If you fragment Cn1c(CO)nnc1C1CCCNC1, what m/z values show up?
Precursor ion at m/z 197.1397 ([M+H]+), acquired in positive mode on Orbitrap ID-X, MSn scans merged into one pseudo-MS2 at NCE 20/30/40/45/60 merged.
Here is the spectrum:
strong (>30%): 168.1131 197.1397
medium (5-30%): 55.0542 57.0447 68.0494 70.0649 82.0650 128.0818 138.1025 140.0817
weak (<5%): 56.0494 86.0034 98.0712 110.0712 122.0711 127.0739
